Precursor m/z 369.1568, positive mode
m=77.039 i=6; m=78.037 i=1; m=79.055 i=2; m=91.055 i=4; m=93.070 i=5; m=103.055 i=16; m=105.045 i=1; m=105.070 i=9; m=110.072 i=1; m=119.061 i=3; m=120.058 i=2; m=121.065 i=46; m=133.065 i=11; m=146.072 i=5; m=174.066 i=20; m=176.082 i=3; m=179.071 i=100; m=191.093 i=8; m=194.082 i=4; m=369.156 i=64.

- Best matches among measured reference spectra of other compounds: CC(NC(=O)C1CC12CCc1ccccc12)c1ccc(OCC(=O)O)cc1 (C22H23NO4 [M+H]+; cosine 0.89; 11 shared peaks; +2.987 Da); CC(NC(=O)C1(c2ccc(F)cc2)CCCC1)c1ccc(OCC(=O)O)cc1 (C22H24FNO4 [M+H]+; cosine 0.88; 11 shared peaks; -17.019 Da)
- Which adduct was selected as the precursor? [M+H]+
- Exact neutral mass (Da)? 368.1485
- What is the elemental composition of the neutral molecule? C19H20N4O4
- Annotate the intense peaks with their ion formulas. 179.071 C10H11O3+; 174.066 C9H8N3O+; 121.065 C8H9O+
- Tentative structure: Cc1cc2ncc(C(=O)NC(C)c3ccc(OCC(=O)O)cc3)c(C)n2n1
- MS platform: Bruker timsTOF Pro 2
- Collision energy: 20/40/60 eV combined
- CCS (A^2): 180.7
